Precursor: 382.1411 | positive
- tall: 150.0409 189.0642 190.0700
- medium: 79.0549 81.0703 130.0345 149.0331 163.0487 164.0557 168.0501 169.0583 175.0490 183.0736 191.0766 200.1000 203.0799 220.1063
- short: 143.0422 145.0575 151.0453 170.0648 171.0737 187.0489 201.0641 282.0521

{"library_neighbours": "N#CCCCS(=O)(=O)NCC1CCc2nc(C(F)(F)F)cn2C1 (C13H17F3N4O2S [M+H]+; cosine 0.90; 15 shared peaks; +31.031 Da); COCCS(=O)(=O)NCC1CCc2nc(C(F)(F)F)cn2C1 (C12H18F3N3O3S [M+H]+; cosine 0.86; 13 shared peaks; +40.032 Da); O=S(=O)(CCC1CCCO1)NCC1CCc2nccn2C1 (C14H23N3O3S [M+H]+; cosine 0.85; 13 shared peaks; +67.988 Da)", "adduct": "[M+H]+", "formula": "C15H22F3N3O3S", "fragments": "203.0799 C9H10F3N2+; 189.0642 C8H8F3N2+; 163.0487 C6H6F3N2+; 149.0331 C5H4F3N2+; 81.0703 C6H9+", "smiles": "O=S(=O)(CC1CCCCO1)NCC1CCc2nc(C(F)(F)F)cn2C1", "name": "1-(oxan-2-yl)-N-{[2-(trifluoromethyl)-5H,6H,7H,8H-imidazo[1,2-a]pyridin-6-yl]methyl}methanesulfonamide", "instrument": "Bruker timsTOF Pro 2", "collision_energy": "60 eV", "ccs": "181.0"}
